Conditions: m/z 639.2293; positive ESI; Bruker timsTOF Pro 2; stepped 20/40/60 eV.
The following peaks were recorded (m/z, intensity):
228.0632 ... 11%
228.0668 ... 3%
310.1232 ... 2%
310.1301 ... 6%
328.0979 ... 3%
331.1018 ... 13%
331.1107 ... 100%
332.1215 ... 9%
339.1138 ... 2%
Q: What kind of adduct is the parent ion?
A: [2M+Na]+
Q: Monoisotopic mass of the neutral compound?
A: 308.1195
Q: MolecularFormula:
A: C15H20N2O3S
Q: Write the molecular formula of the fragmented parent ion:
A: C30H40N4NaO6S2+
Q: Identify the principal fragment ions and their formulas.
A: 228.0632 C11H11NNaO3+
Q: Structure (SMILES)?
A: COc1cccc2c1OCC(NC(=O)N1CCSCC1)C2
